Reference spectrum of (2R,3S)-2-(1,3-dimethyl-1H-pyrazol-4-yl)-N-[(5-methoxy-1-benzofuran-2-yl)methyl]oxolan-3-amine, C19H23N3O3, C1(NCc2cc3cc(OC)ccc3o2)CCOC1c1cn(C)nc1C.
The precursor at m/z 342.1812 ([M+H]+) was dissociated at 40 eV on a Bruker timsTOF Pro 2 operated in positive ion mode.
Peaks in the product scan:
109.077 16
118.042 5
125.072 6
146.037 8
149.060 2
161.061 100
187.087 2
